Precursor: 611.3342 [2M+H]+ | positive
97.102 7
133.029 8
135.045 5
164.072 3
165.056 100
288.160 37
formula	C17H23NO4
smiles	COc1ccc(CNC(=O)C2CCCC(C)C2)cc1C(=O)O
instrument	Bruker timsTOF Pro 2
collision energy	60 eV
ccs	241.9
